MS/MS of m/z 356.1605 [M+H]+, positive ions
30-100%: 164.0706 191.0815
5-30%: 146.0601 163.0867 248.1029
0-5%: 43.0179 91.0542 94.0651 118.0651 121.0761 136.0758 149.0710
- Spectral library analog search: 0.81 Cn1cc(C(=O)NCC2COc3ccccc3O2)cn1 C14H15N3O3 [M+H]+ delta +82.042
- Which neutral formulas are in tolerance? C19H21N3O4 (0.0 ppm), C10H23FN7O4P (-0.3 ppm), C11H22F5N3O4 (+0.5 ppm), C16H22FN3O5 (-3.2 ppm); 29 CHNOPSFCl formulas within 5 ppm
- What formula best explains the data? C19H21N3O4
- Predicted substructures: ketone; methoxy; benzene ring; pyrimidine
- What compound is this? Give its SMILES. COc1ccc(C2=C(C(C)=O)C(C)Nc3c2c(=O)n(C)c(=O)n3C)cc1
- Which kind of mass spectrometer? Orbitrap ID-X
- CE: NCE 60%
